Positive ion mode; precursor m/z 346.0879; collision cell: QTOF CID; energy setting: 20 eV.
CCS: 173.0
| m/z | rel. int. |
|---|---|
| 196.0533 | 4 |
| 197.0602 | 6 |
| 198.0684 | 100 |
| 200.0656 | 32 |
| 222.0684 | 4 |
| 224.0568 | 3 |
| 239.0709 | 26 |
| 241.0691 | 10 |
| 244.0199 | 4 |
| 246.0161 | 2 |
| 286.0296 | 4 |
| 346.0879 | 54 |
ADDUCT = [M+H]+
FORMULA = C15H20ClNO4S
SMILES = COc1ccc(Cl)c2c1N(C(=O)CS(=O)(=O)C(C)C)CCC2
